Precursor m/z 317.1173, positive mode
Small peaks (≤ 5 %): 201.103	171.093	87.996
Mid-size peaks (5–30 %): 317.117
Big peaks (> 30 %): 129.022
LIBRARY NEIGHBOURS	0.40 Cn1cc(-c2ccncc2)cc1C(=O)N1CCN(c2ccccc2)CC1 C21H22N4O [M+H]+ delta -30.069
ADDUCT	[M+H]+
NEUTRAL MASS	316.1091
FORMULA	C16H17ClN4O
SMILES	Cn1ncc(Cl)c1CN1CCOC(c2cccc(C#N)c2)C1
INSTRUMENT	Bruker timsTOF Pro 2
COLLISION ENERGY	stepped 20/40/60 eV
CCS	179.0
